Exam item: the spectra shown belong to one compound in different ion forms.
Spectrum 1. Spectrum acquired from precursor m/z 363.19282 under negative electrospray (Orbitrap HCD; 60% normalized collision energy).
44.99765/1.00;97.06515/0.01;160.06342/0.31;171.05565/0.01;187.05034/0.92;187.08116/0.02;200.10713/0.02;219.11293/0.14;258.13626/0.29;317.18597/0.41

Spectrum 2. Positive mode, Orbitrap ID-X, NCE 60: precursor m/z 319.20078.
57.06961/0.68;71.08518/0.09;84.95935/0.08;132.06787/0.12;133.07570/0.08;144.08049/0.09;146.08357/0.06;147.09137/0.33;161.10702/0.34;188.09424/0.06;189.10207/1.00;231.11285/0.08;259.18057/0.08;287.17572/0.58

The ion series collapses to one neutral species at 318.1946 from 363.19282 as [M+HCOO]-; 318.1935 from 319.20078 as [M+H]+.
FORMULA: C18H26N2O3
FRAGMENTS: from the [M+H]+ precursor, 287.17572 C17H23N2O2+; 189.10207 C11H13N2O+; 161.10702 C10H13N2+; 147.09137 C9H11N2+; 57.06961 C4H9+
NAME: N-[1-(2-METHOXYETHYL)-2-OXO-1,2,3,4-TETRAHYDROQUINOLIN-6-YL]-3,3-DIMETHYLBUTANAMIDE
SMILES: COCCN1C(=O)CCc2cc(NC(=O)CC(C)(C)C)ccc21
